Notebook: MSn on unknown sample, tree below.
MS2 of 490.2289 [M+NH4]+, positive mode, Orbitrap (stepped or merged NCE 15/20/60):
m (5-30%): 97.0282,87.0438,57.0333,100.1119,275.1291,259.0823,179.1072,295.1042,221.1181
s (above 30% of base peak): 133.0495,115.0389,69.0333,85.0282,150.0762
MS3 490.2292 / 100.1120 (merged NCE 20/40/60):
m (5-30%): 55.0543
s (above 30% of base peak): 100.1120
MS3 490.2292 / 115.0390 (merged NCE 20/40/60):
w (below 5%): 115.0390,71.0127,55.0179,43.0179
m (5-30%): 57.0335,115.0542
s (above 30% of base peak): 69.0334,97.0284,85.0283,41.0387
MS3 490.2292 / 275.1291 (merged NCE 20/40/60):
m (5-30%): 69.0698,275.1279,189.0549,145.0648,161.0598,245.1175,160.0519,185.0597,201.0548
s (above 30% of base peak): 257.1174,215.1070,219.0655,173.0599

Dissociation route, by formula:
C22H36NO11+, minus C17H29NO8 gives C5H7O3+
C22H36NO11+, minus C6H17NO7 gives C16H19O4+
Q: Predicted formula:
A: C22H32O11
Q: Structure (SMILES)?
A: c1c(OC2OC(COC3OCC(O)(CO)C3O)C(O)C(O)C2O)ccc(O)c1CC=C(C)C
